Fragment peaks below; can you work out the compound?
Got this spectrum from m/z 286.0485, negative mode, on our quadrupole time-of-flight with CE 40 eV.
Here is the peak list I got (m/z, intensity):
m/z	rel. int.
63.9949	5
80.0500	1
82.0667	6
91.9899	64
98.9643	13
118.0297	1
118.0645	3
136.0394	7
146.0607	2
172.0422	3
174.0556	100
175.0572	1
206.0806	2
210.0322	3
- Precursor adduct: [M-H]-
- If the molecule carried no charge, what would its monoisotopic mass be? 287.0561
- Any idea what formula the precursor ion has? C12H13ClNO5-
- MS2 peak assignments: 174.0556 C10H8NO2-, 172.0422 C10H6NO2-, 136.0394 C7H6NO2-, 98.9643 C4ClO-, 82.0667 C5H8N-
- Peak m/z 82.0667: C5H8N-
- Neutral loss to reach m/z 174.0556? C2H5ClO3
- MolecularFormula: C12H14ClNO5
- Sum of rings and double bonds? 6
- Predicted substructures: carboxylic acid, amide, methoxy, pyrrolidine, furan, aryl chloride
- Structure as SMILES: COCC1(C(=O)O)CCCN1C(=O)c1ccc(Cl)o1
- Name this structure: 1-(5-chlorofuran-2-carbonyl)-2-(methoxymethyl)pyrrolidine-2-carboxylic acid
